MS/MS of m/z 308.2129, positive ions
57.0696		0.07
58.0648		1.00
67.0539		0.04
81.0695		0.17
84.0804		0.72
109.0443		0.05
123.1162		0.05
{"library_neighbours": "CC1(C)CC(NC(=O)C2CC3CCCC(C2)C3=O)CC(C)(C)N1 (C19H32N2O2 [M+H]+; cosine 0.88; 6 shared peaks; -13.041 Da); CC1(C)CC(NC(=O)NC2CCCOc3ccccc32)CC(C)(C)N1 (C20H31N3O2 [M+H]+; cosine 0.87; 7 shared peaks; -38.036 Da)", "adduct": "[M+H]+", "formula": "C17H26FN3O", "diagnostic_ions": "109.0443 = fluorobenzyl, 84.0804 = tetrahydropyridinium (piperidine type), 57.0696 = butyl cation", "rdbe": "6", "smiles": "c1ccc(F)cc1CNC(=O)NC1CC(C)(C)NC(C)(C)C1", "instrument": "Orbitrap ID-X", "collision_energy": "NCE 60"}
